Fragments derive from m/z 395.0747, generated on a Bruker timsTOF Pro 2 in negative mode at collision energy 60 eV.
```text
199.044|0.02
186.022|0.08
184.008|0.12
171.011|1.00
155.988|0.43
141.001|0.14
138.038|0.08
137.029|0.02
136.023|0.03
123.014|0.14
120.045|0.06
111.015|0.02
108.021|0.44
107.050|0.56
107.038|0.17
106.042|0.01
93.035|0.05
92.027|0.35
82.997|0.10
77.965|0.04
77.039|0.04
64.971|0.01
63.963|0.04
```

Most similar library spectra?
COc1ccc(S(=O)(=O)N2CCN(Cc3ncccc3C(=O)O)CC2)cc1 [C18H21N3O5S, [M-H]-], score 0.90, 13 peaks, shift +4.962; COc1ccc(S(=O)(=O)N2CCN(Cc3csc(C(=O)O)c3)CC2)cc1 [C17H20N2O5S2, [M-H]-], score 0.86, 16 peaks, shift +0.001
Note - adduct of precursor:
[M-H]-
Which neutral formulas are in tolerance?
C14H21O11P (-0.4 ppm), C11H19F3N2O8S (+1.4 ppm), C17H20N2O5S2 (+1.5 ppm), C12H22ClFO11 (-3.8 ppm), C9H19ClF2N6O5S (+6.4 ppm); 220 CHNOPSFCl formulas within 10 ppm
Formula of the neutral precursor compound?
C17H20N2O5S2
Top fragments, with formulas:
171.011 C7H7O3S-, 155.988 C6H4O3S-, 107.050 C7H7O-
What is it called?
3-{[4-(4-methoxybenzenesulfonyl)piperazin-1-yl]methyl}thiophene-2-carboxylic acid
Structure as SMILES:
COc1ccc(S(=O)(=O)N2CCN(Cc3ccsc3C(=O)O)CC2)cc1
